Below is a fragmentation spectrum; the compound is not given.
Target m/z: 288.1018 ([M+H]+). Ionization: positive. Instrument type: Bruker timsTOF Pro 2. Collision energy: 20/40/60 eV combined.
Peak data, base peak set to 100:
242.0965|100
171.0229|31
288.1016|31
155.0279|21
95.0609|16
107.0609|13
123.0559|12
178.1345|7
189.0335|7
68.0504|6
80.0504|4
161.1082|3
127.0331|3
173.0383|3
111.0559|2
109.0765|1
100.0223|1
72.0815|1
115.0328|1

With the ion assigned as [M+H]+, the free molecule has mass 288.1018 - 1.0073 = 287.0945.
39 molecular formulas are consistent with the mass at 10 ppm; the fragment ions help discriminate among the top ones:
C11H14F5NO2 +0.2 ppm, 59%
C9H11F2N7O2 +1.0 ppm, 79%
C11H17N3O4S +1.9 ppm, 95%
The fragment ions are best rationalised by C11H17N3O4S (delta +1.9 ppm, RDBE 5).
MS2 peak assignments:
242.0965 C10H16N3O2S+, loss of formic acid (or H2O + CO) (CH2O2)
171.0229 C6H7N2O2S+, loss of C5H11NO2
155.0279 C6H7N2OS+, loss of C5H11NO3
107.0609 C6H7N2+, loss of C5H11NO4S
95.0609 C5H7N2+, loss of C6H11NO4S
Fragment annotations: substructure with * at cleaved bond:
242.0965 *C(NS(=O)(=O)c1cnc2n1CCC2)C(C)C
171.0229 *S(=O)(=O)c1cnc2n1CCC2
107.0609 *c1cnc2n1CCC2
Spectrum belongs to 3-methyl-2-{5H,6H,7H-pyrrolo[1,2-a]imidazole-3-sulfonamido}butanoic acid (C11H17N3O4S); structure given as CC(C)C(NS(=O)(=O)c1cnc2n1CCC2)C(=O)O.
